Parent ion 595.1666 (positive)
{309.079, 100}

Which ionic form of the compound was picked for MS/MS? [2M+Na]+. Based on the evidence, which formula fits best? C14H14N4OS. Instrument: Bruker timsTOF Pro 2. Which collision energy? 20 eV. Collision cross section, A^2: 221.3.
